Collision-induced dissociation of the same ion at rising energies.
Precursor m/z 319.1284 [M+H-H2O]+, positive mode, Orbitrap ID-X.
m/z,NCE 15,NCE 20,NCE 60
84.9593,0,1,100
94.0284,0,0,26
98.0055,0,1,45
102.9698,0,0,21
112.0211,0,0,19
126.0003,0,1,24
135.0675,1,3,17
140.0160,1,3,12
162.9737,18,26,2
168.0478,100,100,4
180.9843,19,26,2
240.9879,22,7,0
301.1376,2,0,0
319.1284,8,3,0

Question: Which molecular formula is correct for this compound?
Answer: C17H21FN2O2S
Question: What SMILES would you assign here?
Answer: CC(O)(CNCc1cnc(C2CCCO2)s1)c1ccc(F)cc1
